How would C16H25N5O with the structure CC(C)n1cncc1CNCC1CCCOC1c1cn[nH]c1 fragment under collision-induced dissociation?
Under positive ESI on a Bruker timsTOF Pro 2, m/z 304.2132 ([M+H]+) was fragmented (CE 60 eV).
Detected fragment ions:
{"mass": [69.045, 80.050, 81.045, 107.061, 123.056, 135.092, 153.103], "y": [19, 3, 100, 6, 4, 3, 8], "annotation": ["C3H5N2+", "C5H6N+", "C4H5N2+", "C6H7N2+", "C6H7N2O+", "C8H11N2+", "C8H13N2O+"]}
CCS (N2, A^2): 172.5
